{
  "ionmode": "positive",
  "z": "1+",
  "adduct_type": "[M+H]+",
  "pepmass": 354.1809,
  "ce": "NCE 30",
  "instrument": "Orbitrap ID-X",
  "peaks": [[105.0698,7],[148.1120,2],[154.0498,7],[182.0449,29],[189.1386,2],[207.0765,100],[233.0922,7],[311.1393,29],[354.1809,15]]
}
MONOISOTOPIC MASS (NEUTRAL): 353.1739. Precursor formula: C20H24N3O3+. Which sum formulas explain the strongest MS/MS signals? 311.1393 C18H19N2O3+, 233.0922 C12H13N2O3+, 207.0765 C10H11N2O3+, 105.0698 C8H9+. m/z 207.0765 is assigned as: C10H11N2O3+. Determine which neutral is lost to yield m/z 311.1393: C2H5N. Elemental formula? C20H23N3O3. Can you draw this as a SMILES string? O=C(c1ccc2c(n1)OCCO2)N1CCN(CCc2ccccc2)CC1.
